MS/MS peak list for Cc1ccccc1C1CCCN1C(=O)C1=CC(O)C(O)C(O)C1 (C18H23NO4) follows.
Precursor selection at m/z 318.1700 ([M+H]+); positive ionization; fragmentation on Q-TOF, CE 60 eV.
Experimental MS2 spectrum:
160.112=4 <C11H14N+> / 145.102=15 <C11H13+> / 143.086=9 <C11H11+> / 142.078=7 <C11H10+> / 141.071=3 <C11H9+> / 130.078=61 <C10H10+> / 129.070=47 <C10H9+> / 128.062=32 <C10H8+> / 127.055=7 <C10H7+> / 121.029=5 <C7H5O2+> / 117.070=24 <C9H9+> / 115.055=52 <C9H7+> / 111.044=7 <C6H7O2+> / 105.070=100 <C8H9+> / 103.055=13 <C8H7+> / 93.034=14 <C6H5O+> / 91.054=35 <C7H7+> / 83.049=27 <C5H7O+> / 79.054=10 <C6H7+> / 77.039=10 <C6H5+>.
Ion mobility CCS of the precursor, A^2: 171.4
